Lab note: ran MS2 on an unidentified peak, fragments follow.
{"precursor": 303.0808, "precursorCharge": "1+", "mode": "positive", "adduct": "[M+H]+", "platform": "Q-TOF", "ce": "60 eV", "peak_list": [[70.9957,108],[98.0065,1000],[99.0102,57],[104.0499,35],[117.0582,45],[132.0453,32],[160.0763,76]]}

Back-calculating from [M+H]+, 303.0808 - 1.0073 yields a neutral mass of 302.0735 Da.
Formula: C15H14N2O3S, +3.3 ppm, RDBE 10 (one of 61 candidates at 10 ppm).
With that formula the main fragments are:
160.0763 C10H10NO+, loss of C5H5NO2S
132.0453 C8H6NO+, loss of C7H9NO2S
117.0582 C8H7N+, loss of C7H8NO3S
104.0499 C7H6N+, loss of C8H9NO3S
98.0065 C4H4NS+, loss of C11H11NO3
Bond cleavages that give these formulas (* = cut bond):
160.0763 *c1cccc(N2CCCC2=O)c1
98.0065 *Cc1cncs1
Correct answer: O=C(OCc1cncs1)c1cccc(N2CCCC2=O)c1 with formula C15H14N2O3S
